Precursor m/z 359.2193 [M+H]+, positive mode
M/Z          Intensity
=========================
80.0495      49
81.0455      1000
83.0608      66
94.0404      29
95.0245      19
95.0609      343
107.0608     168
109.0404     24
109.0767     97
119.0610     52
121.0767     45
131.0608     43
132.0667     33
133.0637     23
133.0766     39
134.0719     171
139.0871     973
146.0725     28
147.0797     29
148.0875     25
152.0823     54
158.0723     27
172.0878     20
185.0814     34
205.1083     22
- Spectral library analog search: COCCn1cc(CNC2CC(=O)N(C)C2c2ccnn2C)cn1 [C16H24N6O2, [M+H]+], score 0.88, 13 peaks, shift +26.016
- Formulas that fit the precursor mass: C18H26N6O2 (+0.8 ppm), C13H27ClN10 (+3.2 ppm), C20H32F2OS (-6.1 ppm), C13H24F2N10 (-9.3 ppm); 42 CHNOPSFCl formulas within 10 ppm
- Formula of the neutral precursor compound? C18H26N6O2
- Substructures: lactam, methoxy, secondary amine, pyrazole
- Which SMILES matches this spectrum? COCCn1cc(CNC2CC(=O)N(C3CC3)C2c2ccnn2C)cn1
- Which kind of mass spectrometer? Bruker timsTOF Pro 2
- Collision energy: 60 eV
- Collision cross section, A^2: 180.3
